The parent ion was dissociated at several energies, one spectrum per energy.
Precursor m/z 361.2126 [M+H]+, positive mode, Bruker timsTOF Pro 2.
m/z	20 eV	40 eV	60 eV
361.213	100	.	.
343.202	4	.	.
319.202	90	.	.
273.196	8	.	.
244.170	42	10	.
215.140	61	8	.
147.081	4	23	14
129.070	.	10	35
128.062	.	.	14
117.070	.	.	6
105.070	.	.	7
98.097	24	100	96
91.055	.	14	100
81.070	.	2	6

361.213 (C20H29N2O4+) rules the low-energy spectrum, and 91.055 (C7H7+) rules the high-energy one.
Q: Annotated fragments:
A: 319.202 C18H27N2O3+, 244.170 C16H22NO+, 215.140 C10H19N2O3+, 147.081 C10H11O+, 129.070 C10H9+, 128.062 C10H8+, 98.097 C6H12N+, 91.055 C7H7+
Q: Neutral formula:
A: C20H28N2O4
Q: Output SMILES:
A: CC(=O)N(CC(=O)O)C1CCCN(C(=O)CCCc2ccccc2)CC1
